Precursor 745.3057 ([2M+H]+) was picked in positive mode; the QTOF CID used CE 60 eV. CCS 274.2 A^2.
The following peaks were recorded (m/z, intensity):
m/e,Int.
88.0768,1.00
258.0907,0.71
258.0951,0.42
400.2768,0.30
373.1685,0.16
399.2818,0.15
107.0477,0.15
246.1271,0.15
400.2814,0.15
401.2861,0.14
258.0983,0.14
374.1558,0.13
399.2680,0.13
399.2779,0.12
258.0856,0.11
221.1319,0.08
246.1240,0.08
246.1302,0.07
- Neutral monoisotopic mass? 372.1485
- Molecular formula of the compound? C20H21FN2O4
- Determine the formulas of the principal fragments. 107.0477 C7H7O+; 88.0768 C4H10NO+
- Give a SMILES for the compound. O=C(COc1ccc(F)cc1)Nc1ccc(CC(=O)N2CCOCC2)cc1
